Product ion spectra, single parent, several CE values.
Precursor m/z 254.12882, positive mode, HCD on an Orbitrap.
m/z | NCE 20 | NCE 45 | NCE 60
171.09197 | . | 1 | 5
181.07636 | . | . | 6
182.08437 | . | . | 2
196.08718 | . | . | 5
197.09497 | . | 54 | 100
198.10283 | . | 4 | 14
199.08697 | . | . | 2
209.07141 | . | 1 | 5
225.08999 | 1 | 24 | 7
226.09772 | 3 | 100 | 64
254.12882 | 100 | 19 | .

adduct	[M+H]+
fragments	226.09772 C13H12N3O+; 225.08999 C13H11N3O+; 198.10283 C12H12N3+
formula	C15H15N3O
name	Ethacridine
smiles	CCOc1ccc2nc3cc(N)ccc3c(N)c2c1
